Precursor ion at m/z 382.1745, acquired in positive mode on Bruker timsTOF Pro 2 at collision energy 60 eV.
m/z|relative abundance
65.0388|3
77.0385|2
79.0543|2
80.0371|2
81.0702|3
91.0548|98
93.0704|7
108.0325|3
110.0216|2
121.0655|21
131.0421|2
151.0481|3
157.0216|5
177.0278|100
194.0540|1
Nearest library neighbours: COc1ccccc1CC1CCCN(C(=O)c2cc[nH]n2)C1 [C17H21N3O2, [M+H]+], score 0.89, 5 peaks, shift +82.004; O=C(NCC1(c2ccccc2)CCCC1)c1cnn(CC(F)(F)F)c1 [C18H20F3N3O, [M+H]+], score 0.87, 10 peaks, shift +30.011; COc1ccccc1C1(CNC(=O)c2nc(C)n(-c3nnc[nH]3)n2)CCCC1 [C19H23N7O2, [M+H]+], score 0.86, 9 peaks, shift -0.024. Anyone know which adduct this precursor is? [M+H]+. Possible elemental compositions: C19H22F3N3O2 (+2.1 ppm), C17H19N9O2 (+2.8 ppm), C16H23N5O6 (+6.3 ppm), C14H25F2N5O3S (+6.8 ppm); 82 CHNOPSFCl formulas within 10 ppm. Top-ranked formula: C19H22F3N3O2. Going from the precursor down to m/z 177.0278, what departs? C13H19NO. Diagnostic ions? 77.0385 = phenyl. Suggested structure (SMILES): C1CCC(CNC(=O)c2cnn(CC(F)(F)F)c2)(c2ccccc2OC)C1.
